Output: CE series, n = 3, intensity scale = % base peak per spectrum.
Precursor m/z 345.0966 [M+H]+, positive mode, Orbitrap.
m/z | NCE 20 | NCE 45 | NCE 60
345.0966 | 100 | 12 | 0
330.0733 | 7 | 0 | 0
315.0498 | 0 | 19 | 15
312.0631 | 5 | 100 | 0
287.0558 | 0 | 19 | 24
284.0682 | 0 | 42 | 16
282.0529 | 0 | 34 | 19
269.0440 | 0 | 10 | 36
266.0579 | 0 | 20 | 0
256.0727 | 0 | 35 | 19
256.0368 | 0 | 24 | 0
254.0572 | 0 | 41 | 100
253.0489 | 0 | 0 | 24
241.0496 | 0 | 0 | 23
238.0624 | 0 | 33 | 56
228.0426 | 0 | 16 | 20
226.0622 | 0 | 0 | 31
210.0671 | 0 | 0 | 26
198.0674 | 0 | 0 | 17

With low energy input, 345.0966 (C18H17O7+) is the prominent product ion; with high energy input, 254.0572 (C15H10O4+) is.
Question: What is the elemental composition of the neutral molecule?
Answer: C18H16O7
Question: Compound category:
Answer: Benzenoids > Anthracenes
Question: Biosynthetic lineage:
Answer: Polyketides; Polycyclic aromatic polyketides; Anthraquinones and anthrones
Question: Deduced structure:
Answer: COc1cc2c(c(O)c1OC)C(=O)c1c(cc(C)c(O)c1OC)C2=O
Question: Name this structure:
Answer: Obtusin
Question: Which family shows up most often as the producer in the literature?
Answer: Fabaceae
